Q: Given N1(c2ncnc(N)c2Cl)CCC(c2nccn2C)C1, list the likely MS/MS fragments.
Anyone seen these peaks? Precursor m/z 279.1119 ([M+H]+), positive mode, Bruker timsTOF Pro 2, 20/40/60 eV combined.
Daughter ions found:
<5%: 107.061 [C6H7N2+] | 5-30%: 83.061 [C4H7N2+]	95.061 [C5H7N2+]	109.077 [C6H9N2+]	119.061 [C7H7N2+]	120.069 [C7H8N2+]	133.077 [C8H9N2+]	157.028 [C5H6ClN4+] | >30%: 123.092 [C7H11N2+]	135.092 [C8H11N2+]	279.113 [C12H16ClN6+]
CCS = 157.5
